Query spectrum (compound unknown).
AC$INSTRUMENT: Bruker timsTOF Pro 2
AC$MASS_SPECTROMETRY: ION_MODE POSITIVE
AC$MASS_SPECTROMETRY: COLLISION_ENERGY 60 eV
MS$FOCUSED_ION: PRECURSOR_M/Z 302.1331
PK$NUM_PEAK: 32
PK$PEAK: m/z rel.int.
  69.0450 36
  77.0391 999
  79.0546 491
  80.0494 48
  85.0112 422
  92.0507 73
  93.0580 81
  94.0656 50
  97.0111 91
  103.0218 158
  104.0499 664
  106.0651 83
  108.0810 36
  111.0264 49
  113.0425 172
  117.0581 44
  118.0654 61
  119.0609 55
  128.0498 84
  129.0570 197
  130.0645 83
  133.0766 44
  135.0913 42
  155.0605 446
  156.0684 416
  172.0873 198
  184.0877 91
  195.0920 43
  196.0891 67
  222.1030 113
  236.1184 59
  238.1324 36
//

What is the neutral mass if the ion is [M+H]+? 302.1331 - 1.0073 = 301.1258 Da.
Note: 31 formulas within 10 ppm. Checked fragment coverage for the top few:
C13H20FN3O2S -0.7 ppm, 78%
C14H24NO2PS -2.4 ppm, 76%
C16H19N3OS +3.1 ppm, 98%
C9H16FN9S +8.2 ppm, 94%
C13H15N7O2 -9.6 ppm, 78%
Flag: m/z 236.1184 has no C9H16FN9S-derived formula; C16H19N3OS gives C15H14N3+.
Note: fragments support C16H19N3OS best. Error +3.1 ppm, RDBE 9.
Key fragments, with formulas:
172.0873 C10H10N3+, loss of C6H10OS
156.0684 C10H8N2+, loss of C6H12NOS
155.0605 C10H7N2+, loss of C6H13NOS
113.0425 C6H9S+, loss of C10H11N3O
85.0112 C4H5S+, loss of C12H15N3O
79.0546 C6H7+, loss of C10H13N3OS
77.0391 C6H5+, loss of C10H15N3OS; phenyl
Answer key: 4-{[(2-phenylpyrimidin-4-yl)amino]methyl}thian-4-ol (C16H19N3OS); SMILES OC1(CNc2ccnc(-c3ccccc3)n2)CCSCC1
